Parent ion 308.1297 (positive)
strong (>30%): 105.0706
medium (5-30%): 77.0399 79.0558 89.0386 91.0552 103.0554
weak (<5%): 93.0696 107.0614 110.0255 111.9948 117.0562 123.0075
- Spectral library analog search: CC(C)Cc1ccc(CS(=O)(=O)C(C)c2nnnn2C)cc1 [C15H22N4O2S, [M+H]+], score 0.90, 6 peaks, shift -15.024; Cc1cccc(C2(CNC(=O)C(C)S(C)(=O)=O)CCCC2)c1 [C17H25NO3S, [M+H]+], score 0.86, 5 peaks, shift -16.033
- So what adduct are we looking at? [M+Na]+
- What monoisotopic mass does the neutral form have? 285.1399
- Candidate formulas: C14H23NO3S (+2.2 ppm), C10H22F2N3O2P (-4.5 ppm), C7H20FN7O2S (+7.6 ppm); 18 CHNOPSFCl formulas within 10 ppm
- Chemical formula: C14H23NO3S
- Which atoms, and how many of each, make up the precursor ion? C14H23NNaO3S+
- Which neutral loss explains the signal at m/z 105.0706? C6H14NNaO3S
- Diagnostic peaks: 91.0552 = benzyl/tropylium, 77.0399 = phenyl
- Connectivity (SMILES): CCC(NS(=O)(=O)CC(C)OC)c1ccc(C)cc1
- Which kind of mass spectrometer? Bruker timsTOF Pro 2
- Energy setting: 60 eV
- CCS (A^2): 246.4
